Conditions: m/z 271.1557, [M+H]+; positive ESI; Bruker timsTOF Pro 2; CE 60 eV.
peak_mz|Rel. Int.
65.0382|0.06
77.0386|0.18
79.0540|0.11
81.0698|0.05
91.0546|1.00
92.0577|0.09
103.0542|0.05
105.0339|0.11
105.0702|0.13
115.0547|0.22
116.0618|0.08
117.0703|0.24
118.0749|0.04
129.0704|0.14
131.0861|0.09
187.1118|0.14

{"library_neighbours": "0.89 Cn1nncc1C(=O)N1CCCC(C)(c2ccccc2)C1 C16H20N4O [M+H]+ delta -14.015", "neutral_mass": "270.1481", "candidate_formulas": "C15H18N4O (+1.3 ppm), C11H23FO6 (+2.1 ppm), C12H19FN4O2 (-2.9 ppm), C10H18F4N4 (+6.2 ppm), C10H24FN2O3P (-9.0 ppm); 16 CHNOPSFCl formulas within 10 ppm", "formula": "C15H18N4O", "fragments": "187.1118 C13H15O+; 129.0704 C10H9+; 117.0703 C9H9+; 115.0547 C9H7+; 105.0702 C8H9+; 105.0339 C7H5O+; 91.0546 C7H7+; 77.0386 C6H5+", "diagnostic_ions": "105.0339 = benzoyl, 91.0546 = benzyl/tropylium, 77.0386 = phenyl", "groups": "amide, benzene ring", "name": "4-cyclohexyl-N-(4H-1,2,4-triazol-3-yl)benzamide", "smiles": "O=C(Nc1nnc[nH]1)c1ccc(C2CCCCC2)cc1"}
